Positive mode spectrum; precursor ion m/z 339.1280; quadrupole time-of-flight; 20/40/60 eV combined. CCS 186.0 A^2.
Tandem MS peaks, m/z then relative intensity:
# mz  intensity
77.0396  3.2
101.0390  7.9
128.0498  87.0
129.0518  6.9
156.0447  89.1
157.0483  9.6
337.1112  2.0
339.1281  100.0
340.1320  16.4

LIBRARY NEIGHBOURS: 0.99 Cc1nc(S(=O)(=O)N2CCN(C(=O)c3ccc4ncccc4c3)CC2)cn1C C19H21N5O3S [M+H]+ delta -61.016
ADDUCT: [M+H]+
CANDIDATE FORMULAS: C18H18N4OS (+1.7 ppm), C10H22F4N4S2 (-4.4 ppm), C14H20F2O7 (+8.9 ppm), C15H14N8O2 (-9.6 ppm); 70 CHNOPSFCl formulas within 10 ppm
FORMULA: C18H18N4OS
FRAGMENTS: 156.0447 C10H6NO+; 128.0498 C9H6N+; 77.0396 C6H5+
RDBE: 12
GROUPS: amide, secondary amine, benzene ring, pyridine, piperidine, thiazole
SMILES: O=C(Nc1nc(C2CCNCC2)cs1)c1ccc2cccnc2c1
